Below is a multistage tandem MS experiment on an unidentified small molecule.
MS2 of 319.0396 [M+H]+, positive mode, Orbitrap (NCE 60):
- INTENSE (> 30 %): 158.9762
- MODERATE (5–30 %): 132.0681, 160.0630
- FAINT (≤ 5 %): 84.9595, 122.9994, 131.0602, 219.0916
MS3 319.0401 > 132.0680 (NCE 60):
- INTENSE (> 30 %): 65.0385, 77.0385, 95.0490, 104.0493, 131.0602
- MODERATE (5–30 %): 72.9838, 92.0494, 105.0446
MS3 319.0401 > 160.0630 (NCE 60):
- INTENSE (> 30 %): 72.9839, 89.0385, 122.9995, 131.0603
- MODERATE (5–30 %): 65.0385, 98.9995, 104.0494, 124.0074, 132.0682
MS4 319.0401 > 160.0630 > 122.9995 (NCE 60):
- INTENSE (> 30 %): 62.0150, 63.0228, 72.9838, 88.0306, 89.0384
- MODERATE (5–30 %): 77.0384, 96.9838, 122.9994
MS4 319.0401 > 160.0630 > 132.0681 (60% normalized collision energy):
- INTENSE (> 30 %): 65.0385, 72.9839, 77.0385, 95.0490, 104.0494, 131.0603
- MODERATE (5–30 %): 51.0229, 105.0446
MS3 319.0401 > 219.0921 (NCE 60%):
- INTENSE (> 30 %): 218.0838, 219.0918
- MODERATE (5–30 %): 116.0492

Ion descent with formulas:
C16H13Cl2N2O+ -(C8H5Cl2O)-> C8H8N2+
C16H13Cl2N2O+ -(C7H5Cl2)-> C9H8N2O+ -(CO)-> C8H8N2+
C16H13Cl2N2O+ -(CH2Cl2O)-> C15H11N2+
1. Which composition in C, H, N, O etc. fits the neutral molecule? C16H12Cl2N2O
2. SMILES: c1(C)nc2ccccc2n(Cc2c(Cl)cccc2Cl)c1=O
